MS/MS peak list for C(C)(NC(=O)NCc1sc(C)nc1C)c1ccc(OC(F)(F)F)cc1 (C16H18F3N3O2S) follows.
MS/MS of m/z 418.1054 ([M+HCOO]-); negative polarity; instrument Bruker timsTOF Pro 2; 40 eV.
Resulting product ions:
high [30-100%]: 84.9900,112.0230,126.0027,141.0493,161.0219,230.0437
mid [5-30%]: 70.9956,100.0215,107.0603,215.0199,259.0688
low [0-5%]: 74.0057,144.0459,247.0677
Ion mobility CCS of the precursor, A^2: 196.7
